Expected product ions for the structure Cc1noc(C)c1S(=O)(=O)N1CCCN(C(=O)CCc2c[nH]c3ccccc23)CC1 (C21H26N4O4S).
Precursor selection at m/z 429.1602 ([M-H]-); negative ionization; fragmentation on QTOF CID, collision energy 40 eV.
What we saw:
intense (> 30 %): 300.103 / 270.162 [C16H20N3O-] / 205.065 [C7H13N2O3S-] / 159.000 / 141.103 [C7H13N2O-]. moderate (5–30 %): 96.046 [C5H6NO-] / 95.038 / 94.031 [C5H4NO-].
Collision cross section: 188.3
